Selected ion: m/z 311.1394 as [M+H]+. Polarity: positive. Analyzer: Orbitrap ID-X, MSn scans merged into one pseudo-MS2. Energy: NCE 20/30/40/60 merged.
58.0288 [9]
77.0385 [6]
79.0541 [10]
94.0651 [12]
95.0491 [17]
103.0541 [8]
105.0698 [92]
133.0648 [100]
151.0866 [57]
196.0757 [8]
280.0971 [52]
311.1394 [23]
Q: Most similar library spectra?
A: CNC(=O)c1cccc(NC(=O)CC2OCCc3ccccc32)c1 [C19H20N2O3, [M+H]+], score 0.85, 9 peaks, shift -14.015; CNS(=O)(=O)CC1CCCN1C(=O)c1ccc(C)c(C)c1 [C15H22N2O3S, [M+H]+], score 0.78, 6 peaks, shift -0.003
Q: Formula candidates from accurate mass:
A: C18H18N2O3 (+1.2 ppm), C13H21F3N2OS (-1.8 ppm), C8H19FN8O2S (-4.7 ppm), C17H23ClO3 (-4.7 ppm); 21 CHNOPSFCl formulas within 5 ppm
Q: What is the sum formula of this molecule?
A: C18H18N2O3
Q: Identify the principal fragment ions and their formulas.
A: 280.0971 C17H14NO3+; 151.0866 C8H11N2O+; 133.0648 C9H9O+; 105.0698 C8H9+; 95.0491 C6H7O+; 94.0651 C6H8N+; 79.0541 C6H7+; 58.0288 C2H4NO+
Q: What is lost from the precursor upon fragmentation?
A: CH5N (methylamine) to 280.0971
Q: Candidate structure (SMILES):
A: CNC(=O)c1cccc(NC(=O)C2CCOc3ccccc32)c1
